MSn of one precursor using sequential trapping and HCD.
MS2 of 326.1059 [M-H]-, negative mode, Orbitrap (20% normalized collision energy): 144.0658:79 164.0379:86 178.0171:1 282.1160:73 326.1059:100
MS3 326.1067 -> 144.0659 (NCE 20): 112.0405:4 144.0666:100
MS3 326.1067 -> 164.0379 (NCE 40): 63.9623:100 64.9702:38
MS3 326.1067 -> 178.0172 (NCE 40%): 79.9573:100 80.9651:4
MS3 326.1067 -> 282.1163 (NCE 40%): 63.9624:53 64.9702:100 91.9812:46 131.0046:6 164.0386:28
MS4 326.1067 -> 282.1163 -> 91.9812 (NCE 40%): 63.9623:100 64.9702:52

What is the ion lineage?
C15H20NO5S- -(C9H10O2S)-> C6H10NO3-
C15H20NO5S- -(C10H10O2)-> C5H10NO3S-
C15H20NO5S- -(C10H12O)-> C5H8NO4S-
C15H20NO5S- -(CO2)-> C14H20NO3S- -(C13H18O)-> CH2NO2S-
Molecular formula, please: C15H21NO5S. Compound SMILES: COC1(C(=O)O)CCN(S(=O)(=O)Cc2c(C)cccc2C)C1.
